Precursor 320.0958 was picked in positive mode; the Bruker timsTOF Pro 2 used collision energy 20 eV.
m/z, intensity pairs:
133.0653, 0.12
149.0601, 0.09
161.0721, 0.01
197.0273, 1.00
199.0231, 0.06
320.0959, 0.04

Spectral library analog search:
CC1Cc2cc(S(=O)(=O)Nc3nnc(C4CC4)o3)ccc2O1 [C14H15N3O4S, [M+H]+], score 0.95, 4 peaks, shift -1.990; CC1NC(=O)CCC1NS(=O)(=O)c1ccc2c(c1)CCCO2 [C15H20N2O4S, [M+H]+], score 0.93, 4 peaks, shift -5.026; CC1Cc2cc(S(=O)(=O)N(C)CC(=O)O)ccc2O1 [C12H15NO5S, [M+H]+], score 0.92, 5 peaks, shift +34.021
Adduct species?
[M+H]+
What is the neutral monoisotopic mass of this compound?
319.0878
Formula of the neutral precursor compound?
C16H17NO4S
Interpreted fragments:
197.0273 C9H9O3S+
Structure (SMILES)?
CC(NS(=O)(=O)c1ccc2c(c1)OCCO2)c1ccccc1
